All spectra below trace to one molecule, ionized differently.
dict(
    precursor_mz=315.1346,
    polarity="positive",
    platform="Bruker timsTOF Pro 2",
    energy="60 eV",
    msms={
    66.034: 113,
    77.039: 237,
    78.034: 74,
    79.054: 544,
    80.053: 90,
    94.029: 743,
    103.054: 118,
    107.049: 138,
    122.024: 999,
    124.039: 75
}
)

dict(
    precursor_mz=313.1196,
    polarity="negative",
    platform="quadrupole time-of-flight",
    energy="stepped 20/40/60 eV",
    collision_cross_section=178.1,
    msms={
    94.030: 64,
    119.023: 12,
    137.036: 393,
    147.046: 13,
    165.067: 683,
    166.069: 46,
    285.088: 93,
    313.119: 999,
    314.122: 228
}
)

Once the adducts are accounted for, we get 314.1273 from 315.1346 as [M+H]+; 314.1269 from 313.1196 as [M-H]-.
Formula	C17H18N2O4
Fragments	from the [M+H]+ precursor, 122.024 C6H4NO2+; 107.049 C7H7O+; 94.029 C5H4NO+; 79.054 C6H7+; 77.039 C6H5+
Name	3-[(2-ethoxypyridin-3-yl)formamido]-3-phenylpropanoic acid
Smiles	CCOc1ncccc1C(=O)NC(CC(=O)O)c1ccccc1
